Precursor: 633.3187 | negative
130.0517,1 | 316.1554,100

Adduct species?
[2M-H]-
Assigned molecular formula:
C18H23NO4
Peak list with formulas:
316.1554 C18H22NO4-
Structural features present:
carboxylic acid; amide; benzene ring; morpholine
SMILES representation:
O=C(O)C1CN(C(=O)C2CCC(c3ccccc3)CC2)CCO1
Which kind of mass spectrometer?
Bruker timsTOF Pro 2
CE:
40 eV
CCS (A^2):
250.3
